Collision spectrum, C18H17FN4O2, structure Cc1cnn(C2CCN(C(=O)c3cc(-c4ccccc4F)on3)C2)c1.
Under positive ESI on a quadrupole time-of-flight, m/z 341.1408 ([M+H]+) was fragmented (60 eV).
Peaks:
+++ > 30 %: 123.0244, 134.0403 [C8H5FN+]. ++ 5–30 %: 68.0500 [C4H6N+], 83.0606 [C4H7N2+], 95.0294 [C6H4F+], 96.0446 [C5H6NO+], 107.0294, 132.0374, 190.0302 [C10H5FNO2+]. + ≤ 5 %: 75.0234 [C6H3+], 78.0341 [C5H4N+], 114.0343 [C8H4N+], 145.0323 [C9H4FN+].
